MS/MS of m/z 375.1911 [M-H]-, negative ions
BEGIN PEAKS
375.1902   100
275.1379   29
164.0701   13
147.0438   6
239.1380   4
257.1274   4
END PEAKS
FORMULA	C20H28N2O5
PRECURSOR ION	C20H27N2O5-
FRAGMENTS	275.1379 C15H19N2O3-, 164.0701 C9H10NO2-, 147.0438 C9H7O2-
NEUTRAL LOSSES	C5H8O2 (a Boc group, as isobutene + CO2) to 275.1379
RDBE	8
GROUPS	carboxylic acid, amide, carbamate, benzene ring, piperidine
SMILES	O(C(=O)N1CCC(C(=O)NC(Cc2ccccc2)C(=O)O)CC1)C(C)(C)C
INSTRUMENT	Orbitrap ID-X
COLLISION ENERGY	NCE 20
